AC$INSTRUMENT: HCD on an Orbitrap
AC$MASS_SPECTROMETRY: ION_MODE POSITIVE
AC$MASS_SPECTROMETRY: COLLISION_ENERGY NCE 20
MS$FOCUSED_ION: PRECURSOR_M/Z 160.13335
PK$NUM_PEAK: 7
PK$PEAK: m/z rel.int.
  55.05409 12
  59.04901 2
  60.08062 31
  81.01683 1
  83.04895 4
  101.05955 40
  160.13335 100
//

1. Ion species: [M]+
2. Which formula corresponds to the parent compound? C8H18NO2+
3. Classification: Lipids and lipid-like molecules / Fatty Acyls
4. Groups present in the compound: carboxylic acid; quaternary ammonium
5. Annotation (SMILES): C[N+](C)(C)CCCCC(=O)O
6. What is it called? delta-Valerobetaine
